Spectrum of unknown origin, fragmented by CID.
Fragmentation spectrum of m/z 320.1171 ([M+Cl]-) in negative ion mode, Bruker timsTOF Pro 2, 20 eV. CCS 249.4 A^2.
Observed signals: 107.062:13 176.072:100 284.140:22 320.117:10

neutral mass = 285.1477
precursor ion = C16H19ClN3O2-
fragments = 284.140 C16H18N3O2-, 176.072 C10H10NO2-, 107.062 C6H7N2-
neutral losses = ClH (hydrogen chloride) to 284.140
formula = C16H19N3O2
rdbe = 9
groups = alcohol; urea; benzene ring; pyridine
smiles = Cc1cnccc1NC(=O)NCC(O)Cc1ccccc1
name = 1-(2-hydroxy-3-phenylpropyl)-3-(3-methylpyridin-4-yl)urea
